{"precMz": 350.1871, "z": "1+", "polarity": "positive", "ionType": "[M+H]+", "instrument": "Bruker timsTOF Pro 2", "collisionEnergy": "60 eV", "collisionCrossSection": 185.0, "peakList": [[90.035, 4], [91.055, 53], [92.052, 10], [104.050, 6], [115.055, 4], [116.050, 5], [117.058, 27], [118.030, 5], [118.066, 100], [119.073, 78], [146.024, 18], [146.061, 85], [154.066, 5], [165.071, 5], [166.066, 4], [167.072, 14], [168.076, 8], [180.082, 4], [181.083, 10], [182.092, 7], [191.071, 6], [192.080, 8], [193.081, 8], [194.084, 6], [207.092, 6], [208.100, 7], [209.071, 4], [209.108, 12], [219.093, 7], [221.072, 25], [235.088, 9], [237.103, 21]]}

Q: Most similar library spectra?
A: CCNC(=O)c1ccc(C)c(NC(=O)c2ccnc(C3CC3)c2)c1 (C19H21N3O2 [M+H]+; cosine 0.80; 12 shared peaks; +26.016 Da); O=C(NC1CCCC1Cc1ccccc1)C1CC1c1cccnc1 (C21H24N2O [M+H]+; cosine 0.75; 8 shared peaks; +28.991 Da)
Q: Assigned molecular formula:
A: C21H23N3O2
Q: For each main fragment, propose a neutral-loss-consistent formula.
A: 146.061 C9H8NO+; 119.073 C8H9N+; 118.066 C8H8N+
Q: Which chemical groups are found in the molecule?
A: amide; benzene ring; pyridine; piperidine
Q: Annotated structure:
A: O=C(Nc1cccc(C(=O)N2CCCCC2)c1)c1ccnc(C2CC2)c1
